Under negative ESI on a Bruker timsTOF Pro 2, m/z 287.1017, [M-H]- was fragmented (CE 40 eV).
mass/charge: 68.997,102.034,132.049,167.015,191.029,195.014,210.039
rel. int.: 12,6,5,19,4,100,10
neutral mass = 288.1086
formula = C13H15F3N2O2
fragments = 195.014 C9H3F2NO2-
smiles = C=CCNC(=O)NC(c1ccc(OC)cc1)C(F)(F)F
